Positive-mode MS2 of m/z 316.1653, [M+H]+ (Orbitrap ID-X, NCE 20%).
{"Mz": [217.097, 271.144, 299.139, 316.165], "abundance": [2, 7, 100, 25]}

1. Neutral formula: C17H21N3O3
2. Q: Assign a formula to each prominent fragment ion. 299.139 C17H19N2O3+, 271.144 C16H19N2O2+
3. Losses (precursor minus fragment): H3N (ammonia) to 299.139; CH3NO (formamide (or NH3 + CO)) to 271.144
4. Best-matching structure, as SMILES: NC(=O)C1CCN(C2CC(=O)N(Cc3ccccc3)C2=O)CC1
